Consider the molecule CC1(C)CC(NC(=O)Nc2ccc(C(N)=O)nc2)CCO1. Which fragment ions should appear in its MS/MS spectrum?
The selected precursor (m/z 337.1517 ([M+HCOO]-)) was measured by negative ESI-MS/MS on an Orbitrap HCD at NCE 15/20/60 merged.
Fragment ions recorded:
41.998  44 (CNO-)
93.045  173 (C5H5N2-)
136.051  919 (C6H6N3O-)
291.146  1000 (C14H19N4O3-)
